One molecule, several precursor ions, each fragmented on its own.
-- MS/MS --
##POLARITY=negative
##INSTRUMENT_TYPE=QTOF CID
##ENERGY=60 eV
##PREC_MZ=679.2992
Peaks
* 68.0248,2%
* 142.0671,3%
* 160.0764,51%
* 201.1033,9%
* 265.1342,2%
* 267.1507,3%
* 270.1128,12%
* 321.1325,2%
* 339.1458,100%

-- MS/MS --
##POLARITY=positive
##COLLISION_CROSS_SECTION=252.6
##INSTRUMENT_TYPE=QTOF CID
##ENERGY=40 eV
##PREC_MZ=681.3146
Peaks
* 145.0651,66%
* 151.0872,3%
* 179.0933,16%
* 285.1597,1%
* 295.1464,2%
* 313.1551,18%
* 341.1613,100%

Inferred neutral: 340.1532 from 679.2992 as [2M-H]-; 340.1537 from 681.3146 as [2M+H]+
{"formula": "C18H20N4O3", "fragments": "from the [2M+H]+ precursor, 341.1613 C18H21N4O3+, 179.0933 C8H11N4O+, 145.0651 C10H9O+", "smiles": "n1ccn(C2CC(C(=O)O)CC2NC(=O)c2ccc3c(c2)CCC3)n1"}
